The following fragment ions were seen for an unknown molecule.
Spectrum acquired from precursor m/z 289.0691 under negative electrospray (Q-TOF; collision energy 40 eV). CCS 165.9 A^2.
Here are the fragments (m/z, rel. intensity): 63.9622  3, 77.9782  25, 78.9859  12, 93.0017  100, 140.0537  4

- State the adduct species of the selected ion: [M-H]-
- Fragment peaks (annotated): 93.0017 C2H5O2S-; 78.9859 CH3O2S-; 77.9782 CH2O2S-
- Deduce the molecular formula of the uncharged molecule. C11H18N2O3S2
- Annotated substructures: urea, thiophene
- Proposed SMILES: Cc1ccsc1CN(C)C(=O)NCCS(C)(=O)=O
